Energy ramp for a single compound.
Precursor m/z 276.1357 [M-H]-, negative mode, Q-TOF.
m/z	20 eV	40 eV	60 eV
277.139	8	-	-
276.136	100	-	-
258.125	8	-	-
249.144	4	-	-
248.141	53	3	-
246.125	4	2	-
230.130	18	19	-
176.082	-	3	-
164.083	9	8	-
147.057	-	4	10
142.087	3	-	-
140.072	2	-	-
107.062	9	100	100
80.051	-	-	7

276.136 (C14H18N3O3-) is most intense at low collision energy but is overtaken by 107.062 (C6H7N2-) at high collision energy.
formula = C14H19N3O3
smiles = Cc1ccc(NC(=O)CN2CCCCC(O)C2=O)cn1
